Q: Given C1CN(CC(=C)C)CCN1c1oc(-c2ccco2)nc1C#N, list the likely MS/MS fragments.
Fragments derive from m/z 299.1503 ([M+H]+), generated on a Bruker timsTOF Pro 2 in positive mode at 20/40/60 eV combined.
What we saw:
| m/z | rel. int. | ion |
|---|---|---|
| 108.057 | 7 | C5H6N3+ |
| 131.025 | 21 | C7H3N2O+ |
| 132.057 | 5 | C7H6N3+ |
| 134.060 | 11 |  |
| 149.083 | 86 | C7H9N4+ |
| 159.020 | 11 | C8H3N2O2+ |
| 185.072 | 10 | C11H9N2O+ |
| 202.062 | 3 | C10H8N3O2+ |
| 215.094 | 3 | C11H11N4O+ |
| 216.077 | 3 | C11H10N3O2+ |
| 243.089 | 20 | C12H11N4O2+ |
| 244.096 | 40 | C12H12N4O2+ |
| 299.151 | 100 | C16H19N4O2+ |
Ion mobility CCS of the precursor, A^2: 177.0
